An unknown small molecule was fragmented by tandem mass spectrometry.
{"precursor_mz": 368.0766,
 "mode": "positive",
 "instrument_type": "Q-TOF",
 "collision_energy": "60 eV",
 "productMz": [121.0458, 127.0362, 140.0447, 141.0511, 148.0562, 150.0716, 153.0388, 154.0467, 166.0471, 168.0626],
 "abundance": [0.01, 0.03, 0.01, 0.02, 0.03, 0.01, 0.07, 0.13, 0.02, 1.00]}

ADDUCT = [M+H]+
FORMULA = C17H15F2NO4S
SMILES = Cc1ccc(S(=O)(=O)N2CCCc3c(F)cc(F)cc32)cc1C(=O)O
NAME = 5-[(5,7-difluoro-1,2,3,4-tetrahydroquinolin-1-yl)sulfonyl]-2-methylbenzoic acid
